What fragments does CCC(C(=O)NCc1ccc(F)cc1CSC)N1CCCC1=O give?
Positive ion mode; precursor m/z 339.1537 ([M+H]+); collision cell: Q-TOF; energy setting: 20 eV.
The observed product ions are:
[123.061, 2]|[126.092, 100]|[154.087, 56]|[169.049, 11]|[339.154, 3]
CCS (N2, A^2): 177.8
